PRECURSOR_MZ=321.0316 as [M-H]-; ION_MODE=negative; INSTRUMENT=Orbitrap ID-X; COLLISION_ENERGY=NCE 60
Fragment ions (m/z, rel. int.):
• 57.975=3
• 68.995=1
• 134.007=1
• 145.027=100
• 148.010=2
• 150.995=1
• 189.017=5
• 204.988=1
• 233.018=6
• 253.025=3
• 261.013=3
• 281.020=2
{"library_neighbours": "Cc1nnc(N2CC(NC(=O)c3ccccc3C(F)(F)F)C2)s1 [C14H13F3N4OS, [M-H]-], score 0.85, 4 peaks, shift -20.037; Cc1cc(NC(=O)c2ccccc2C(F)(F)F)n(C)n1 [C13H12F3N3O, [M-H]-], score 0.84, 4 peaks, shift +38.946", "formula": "C15H9F3N2OS", "fragments": "253.025 C14H6FN2S-; 233.018 C14H5N2S-; 145.027 C7H4F3-", "smiles": "O=C(Nc1nc2ccccc2s1)c1ccccc1C(F)(F)F"}
